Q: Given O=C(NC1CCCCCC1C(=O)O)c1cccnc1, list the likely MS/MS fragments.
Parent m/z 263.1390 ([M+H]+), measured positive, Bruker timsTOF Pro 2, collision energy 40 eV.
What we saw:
263.139 114 C14H19N2O3+
149.035 609
124.040 48 C6H6NO2+
123.056 569 C6H7N2O+
108.045 218 C6H6NO+
106.029 999 C6H4NO+
105.045 107 C6H5N2+
96.045 26 C5H6NO+
95.086 277 C7H11+
93.069 22 C7H9+
80.050 245 C5H6N+
78.034 566 C5H4N+
67.055 74 C5H7+
Ion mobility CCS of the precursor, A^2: 167.5
